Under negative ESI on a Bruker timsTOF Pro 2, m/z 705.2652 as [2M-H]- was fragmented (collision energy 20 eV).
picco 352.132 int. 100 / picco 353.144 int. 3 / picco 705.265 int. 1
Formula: C19H19N3O4
Fragments: 352.132 C19H18N3O4-
